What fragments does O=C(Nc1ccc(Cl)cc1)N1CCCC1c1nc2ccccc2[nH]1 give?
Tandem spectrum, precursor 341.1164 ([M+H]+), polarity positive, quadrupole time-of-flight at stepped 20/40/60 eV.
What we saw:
70.0652 9
92.0498 3
119.0609 100
156.0687 7
158.0840 5
171.0924 12
188.1188 55
214.0977 6
341.1163 3
